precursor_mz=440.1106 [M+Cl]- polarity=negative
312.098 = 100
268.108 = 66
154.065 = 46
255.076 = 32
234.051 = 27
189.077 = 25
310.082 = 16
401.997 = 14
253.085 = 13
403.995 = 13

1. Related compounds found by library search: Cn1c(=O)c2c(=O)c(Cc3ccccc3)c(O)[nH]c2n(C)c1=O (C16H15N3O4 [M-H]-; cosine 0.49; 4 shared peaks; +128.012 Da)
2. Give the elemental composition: C19H18F3N5O2
3. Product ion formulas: 189.077 C9H9N4O-
4. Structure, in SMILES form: C(F)(F)(F)c1cccc(C(=O)NCCn2nc(-n3nc(C)cc3C)ccc2=O)c1
5. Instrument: Orbitrap ID-X
6. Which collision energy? NCE 60
